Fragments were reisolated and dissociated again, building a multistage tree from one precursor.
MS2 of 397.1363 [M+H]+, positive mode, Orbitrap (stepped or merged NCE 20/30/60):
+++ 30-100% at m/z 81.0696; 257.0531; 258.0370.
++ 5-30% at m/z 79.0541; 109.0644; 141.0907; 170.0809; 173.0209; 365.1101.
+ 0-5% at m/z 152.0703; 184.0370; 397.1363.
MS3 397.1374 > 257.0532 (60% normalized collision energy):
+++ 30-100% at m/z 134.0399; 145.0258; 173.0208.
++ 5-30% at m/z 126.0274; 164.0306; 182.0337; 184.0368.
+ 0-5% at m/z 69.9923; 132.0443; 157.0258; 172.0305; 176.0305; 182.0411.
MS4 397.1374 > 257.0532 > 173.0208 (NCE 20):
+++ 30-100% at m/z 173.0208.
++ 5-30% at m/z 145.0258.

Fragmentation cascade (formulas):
C19H20F3N2O4+ -(C8H12O2)-> C11H8F3N2O2+
FORMULA: C19H19F3N2O4
SMILES: c1(C(=O)NC2CCC(C(=O)OC)CC2)cc(-c2ccccc2C(F)(F)F)on1
